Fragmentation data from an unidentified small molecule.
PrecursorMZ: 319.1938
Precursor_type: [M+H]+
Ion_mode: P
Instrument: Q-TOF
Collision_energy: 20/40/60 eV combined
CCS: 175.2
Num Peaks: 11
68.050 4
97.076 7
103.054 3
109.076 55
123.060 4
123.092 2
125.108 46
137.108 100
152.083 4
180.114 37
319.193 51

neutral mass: 318.1856
formula: C17H23FN4O
rdbe: 8
smiles: CCn1nc(C)c(CNC(=O)NC(C)c2ccc(F)cc2)c1C
